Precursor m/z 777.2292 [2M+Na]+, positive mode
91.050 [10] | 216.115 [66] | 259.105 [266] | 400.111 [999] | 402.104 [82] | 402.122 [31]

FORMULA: C21H19N3O2S
SMILES: CC1CN(C(=O)c2cscn2)c2ccccc2N(Cc2ccccc2)C1=O
INSTRUMENT: Bruker timsTOF Pro 2
COLLISION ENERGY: 60 eV
CCS: 268.4
